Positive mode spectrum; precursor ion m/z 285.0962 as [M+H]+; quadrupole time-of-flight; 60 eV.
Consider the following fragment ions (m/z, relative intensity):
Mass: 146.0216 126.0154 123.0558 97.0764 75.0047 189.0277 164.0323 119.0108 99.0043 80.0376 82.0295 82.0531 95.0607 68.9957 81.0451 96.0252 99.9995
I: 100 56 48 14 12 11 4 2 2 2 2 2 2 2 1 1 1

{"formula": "C12H11F3N4O", "smiles": "Cc1cc(C(=O)Nc2cc(C(F)(F)F)ccn2)n(C)n1", "name": "1,3-dimethyl-N-[4-(trifluoromethyl)pyridin-2-yl]-1H-pyrazole-5-carboxamide"}
